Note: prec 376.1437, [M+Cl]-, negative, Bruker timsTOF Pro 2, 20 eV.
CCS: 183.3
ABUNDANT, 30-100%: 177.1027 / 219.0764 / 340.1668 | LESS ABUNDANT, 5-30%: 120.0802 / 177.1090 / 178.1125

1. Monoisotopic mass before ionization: 341.1739
2. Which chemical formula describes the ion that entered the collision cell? C19H23ClN3O3-
3. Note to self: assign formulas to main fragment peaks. 340.1668 C19H22N3O3-, 219.0764 C11H11N2O3-, 177.1027 C10H13N2O-, 120.0802 C8H10N-
4. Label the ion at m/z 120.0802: C8H10N-
5. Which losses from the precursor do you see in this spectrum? ClH (hydrogen chloride) to 340.1668
6. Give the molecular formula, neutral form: C19H23N3O3
7. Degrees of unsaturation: 10
8. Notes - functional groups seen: amide, methoxy, urea, benzene ring
9. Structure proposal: c1ccc(C)c(NC(=O)CNC(=O)NCc2cccc(OC)c2)c1C
10. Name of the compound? N-(2,6-dimethylphenyl)-2-({[(3-methoxyphenyl)methyl]carbamoyl}amino)acetamide
